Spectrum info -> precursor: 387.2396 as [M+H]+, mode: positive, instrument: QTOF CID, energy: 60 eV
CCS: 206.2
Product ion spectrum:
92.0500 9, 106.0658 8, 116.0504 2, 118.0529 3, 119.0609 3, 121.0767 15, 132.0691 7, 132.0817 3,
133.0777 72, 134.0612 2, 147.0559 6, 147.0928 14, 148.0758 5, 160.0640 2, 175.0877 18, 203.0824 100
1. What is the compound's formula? C21H30N4O3
2. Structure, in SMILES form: CN1CCC(=O)Nc2cc(C(=O)N3CCN(CC4CCOCC4)CC3)ccc21
